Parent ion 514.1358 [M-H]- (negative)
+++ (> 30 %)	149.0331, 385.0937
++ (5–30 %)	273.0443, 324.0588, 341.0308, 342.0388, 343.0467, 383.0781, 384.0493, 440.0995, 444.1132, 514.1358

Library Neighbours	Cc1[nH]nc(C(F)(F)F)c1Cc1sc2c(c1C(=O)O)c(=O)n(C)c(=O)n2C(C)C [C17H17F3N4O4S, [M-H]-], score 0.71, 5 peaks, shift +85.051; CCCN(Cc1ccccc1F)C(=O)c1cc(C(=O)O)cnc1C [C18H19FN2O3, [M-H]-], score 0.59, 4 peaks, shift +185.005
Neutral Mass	515.1450
Candidate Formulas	C24H20F3N5O5 (+2.8 ppm), C21H24F3N5O5S (-3.8 ppm), C15H24ClF2N9O7 (-4.8 ppm), C21H27ClFN5O5S (+4.9 ppm); 231 CHNOPSFCl formulas within 5 ppm
Formula	C21H24F3N5O5S
Groups	amide; alcohol; thiophene; pyrazole; pyrimidine; trifluoromethyl
Smiles	Cc1[nH]nc(C(F)(F)F)c1Cc1sc2c(c1C(=O)N1CC(C)(O)CO1)c(=O)n(C)c(=O)n2C(C)C
Instrument	Orbitrap ID-X, MSn scans merged into one pseudo-MS2
Collision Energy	NCE 20/30/40/60 merged
